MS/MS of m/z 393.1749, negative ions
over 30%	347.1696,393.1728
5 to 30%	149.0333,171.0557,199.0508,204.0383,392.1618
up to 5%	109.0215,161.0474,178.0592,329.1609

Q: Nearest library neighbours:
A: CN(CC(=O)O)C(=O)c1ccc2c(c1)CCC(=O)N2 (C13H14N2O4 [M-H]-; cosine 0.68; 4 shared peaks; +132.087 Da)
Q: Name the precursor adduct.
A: [M+HCOO]-
Q: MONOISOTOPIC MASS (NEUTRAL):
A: 348.1773
Q: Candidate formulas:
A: C17H29FO4S (-1.0 ppm), C15H23F3N4O2 (-1.8 ppm), C17H30Cl2N2O (+9.1 ppm), C9H26ClFN8O3 (-9.6 ppm); 46 CHNOPSFCl formulas within 10 ppm
Q: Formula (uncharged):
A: C15H23F3N4O2
Q: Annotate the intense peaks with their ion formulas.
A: 347.1696 C15H22F3N4O2-; 149.0333 C5H4F3N2-
Q: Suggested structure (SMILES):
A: Cn1cc(CNC(=O)NC2CC(C)(C)OC2(C)C)c(C(F)(F)F)n1
Q: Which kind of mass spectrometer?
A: Bruker timsTOF Pro 2
Q: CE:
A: stepped 20/40/60 eV
Q: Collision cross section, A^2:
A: 192.9
